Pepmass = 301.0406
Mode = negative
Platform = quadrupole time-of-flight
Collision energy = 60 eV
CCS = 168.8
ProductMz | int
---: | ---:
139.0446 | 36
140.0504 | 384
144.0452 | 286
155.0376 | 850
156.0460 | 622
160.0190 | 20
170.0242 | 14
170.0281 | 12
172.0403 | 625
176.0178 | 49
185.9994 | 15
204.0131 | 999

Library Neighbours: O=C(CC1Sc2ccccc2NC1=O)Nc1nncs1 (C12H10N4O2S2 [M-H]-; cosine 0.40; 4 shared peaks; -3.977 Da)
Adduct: [M-H]-
Neutral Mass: 302.0474
Formula: C13H10N4O3S
Smiles: c1(=O)nc(CN2c3cccc4cccc(c34)S2(=O)=O)[nH][nH]1
